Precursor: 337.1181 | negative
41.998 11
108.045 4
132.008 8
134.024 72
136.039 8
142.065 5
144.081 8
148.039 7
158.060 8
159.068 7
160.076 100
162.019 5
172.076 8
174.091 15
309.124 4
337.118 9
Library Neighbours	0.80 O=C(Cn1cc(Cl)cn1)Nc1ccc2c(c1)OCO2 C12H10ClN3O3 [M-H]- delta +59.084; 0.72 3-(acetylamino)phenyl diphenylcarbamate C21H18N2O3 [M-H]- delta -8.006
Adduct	[M-H]-
Candidate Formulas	C14H19ClN6O2 (-1.3 ppm), C7H18F4N8OS (-2.0 ppm), C12H23FN4O2S2 (+2.2 ppm), C19H18N2O4 (-3.8 ppm), C12H23F4O4P (-4.8 ppm); 36 CHNOPSFCl formulas within 5 ppm
Formula	C19H18N2O4
Fragments	174.091 C11H12NO-, 160.076 C10H10NO-, 158.060 C10H8NO-, 134.024 C7H4NO2-, 41.998 CNO-
Smiles	CC1(C)C(=O)N(CC(=O)Nc2ccc3c(c2)OCO3)c2ccccc21
Name	N-(2H-1,3-BENZODIOXOL-5-YL)-2-(3,3-DIMETHYL-2-OXO-2,3-DIHYDRO-1H-INDOL-1-YL)ACETAMIDE
Instrument	Orbitrap ID-X
Collision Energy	NCE 45%
